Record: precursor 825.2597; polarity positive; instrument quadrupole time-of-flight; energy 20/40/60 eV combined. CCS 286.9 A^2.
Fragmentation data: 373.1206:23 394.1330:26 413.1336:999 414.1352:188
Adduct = [2M+H]+
Formula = C20H15F3N6O
